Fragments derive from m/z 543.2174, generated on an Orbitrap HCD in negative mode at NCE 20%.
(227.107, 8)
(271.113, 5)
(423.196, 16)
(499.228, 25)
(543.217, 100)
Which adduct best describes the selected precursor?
[M-H]-
Which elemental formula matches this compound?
C33H33FO6
Suggested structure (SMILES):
CCCc1c(OCCCOc2cc(O)c(-c3ccc(F)cc3)cc2CC)cccc1Oc1ccccc1C(=O)O
Identify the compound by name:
Etalocib
